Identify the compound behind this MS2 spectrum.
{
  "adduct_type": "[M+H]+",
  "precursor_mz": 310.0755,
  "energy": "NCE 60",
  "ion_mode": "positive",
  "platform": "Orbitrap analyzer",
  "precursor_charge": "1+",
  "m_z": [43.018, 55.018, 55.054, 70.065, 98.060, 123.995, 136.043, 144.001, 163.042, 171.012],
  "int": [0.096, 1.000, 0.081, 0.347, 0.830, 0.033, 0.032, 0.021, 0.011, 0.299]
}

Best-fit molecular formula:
C14H13ClFN3O2
What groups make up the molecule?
lactam, benzene ring, aryl fluoride, aryl chloride
Translate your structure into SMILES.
O=C1CCCC(Cc2nc(-c3ccc(Cl)cc3F)no2)N1
